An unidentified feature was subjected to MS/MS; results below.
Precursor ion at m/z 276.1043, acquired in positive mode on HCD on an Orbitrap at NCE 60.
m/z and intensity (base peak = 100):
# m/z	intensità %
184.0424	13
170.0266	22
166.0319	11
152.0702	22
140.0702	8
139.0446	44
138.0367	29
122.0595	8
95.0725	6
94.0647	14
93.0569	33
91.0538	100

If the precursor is [M+H]+, then M = 276.1043 - 1.0073 = 275.0970 Da.
Searched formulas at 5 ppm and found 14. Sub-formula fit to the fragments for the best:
C12H15F2NO4 +0.4 ppm, 62%
C10H18ClN5S -0.4 ppm, 77%
C8H14FN7OS +2.1 ppm, 79%
C15H17NO2S -3.5 ppm, 100%
C6H19FN5O2PS -4.0 ppm, 96%
Record: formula C15H17NO2S; mass accuracy -3.5 ppm; RDBE 8; chosen by fragment support.
Observed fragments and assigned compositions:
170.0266 C7H8NO2S+, loss of C8H10
139.0446 C7H9NS+, loss of C8H9O2
138.0367 C7H8NS+, loss of C8H10O2
93.0569 C6H7N+, loss of C9H11O2S
91.0538 C7H7+, loss of C8H11NO2S; benzyl/tropylium
Spectrum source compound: COc1cc(C)nc(OC)c1SCc1ccccc1, C15H17NO2S.
